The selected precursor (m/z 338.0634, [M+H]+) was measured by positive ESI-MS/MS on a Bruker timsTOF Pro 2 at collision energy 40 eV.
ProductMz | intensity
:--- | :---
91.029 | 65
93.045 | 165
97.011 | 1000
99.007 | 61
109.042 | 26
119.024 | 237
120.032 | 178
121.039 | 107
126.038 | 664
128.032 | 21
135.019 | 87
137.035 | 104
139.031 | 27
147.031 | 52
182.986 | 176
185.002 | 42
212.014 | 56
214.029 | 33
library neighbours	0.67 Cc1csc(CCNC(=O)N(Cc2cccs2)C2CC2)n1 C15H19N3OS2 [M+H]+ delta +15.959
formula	C14H15N3O3S2
fragments	126.038 C6H8NS+, 119.024 C6H3N2O+, 97.011 C5H5S+
groups	sulfonamide, pyridine, thiophene
smiles	CCc1noc2ncc(S(=O)(=O)N(C)Cc3ccsc3)cc12
